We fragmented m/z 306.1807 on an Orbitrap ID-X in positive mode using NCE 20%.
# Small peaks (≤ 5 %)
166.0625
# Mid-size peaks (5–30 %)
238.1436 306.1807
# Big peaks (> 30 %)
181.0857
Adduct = [M+H]+
Neutral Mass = 305.1739
Candidate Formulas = C16H23N3O3 (-1.7 ppm), C11H23F4N3O2 (+2.6 ppm), C9H23N9OS (-3.9 ppm), C16H26ClF2N (+4.1 ppm); 8 CHNOPSFCl formulas within 5 ppm
Formula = C16H23N3O3
Smiles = COc1ccc(CNCCCn2ccnc2)c(OC)c1OC
